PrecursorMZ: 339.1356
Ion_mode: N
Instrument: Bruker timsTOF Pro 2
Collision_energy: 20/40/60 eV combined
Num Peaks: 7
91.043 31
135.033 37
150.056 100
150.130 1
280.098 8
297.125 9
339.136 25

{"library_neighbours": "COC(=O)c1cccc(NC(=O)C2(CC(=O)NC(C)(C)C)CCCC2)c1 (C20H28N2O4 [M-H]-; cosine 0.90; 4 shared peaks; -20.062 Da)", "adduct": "[M-H]-", "formula": "C19H20N2O4", "fragments": "150.056 C8H8NO2-; 135.033 C7H5NO2-; 91.043 C6H5N-", "smiles": "c1cc(C(=O)OC)ccc1NC(=O)CC(NC(C)=O)c1ccccc1"}
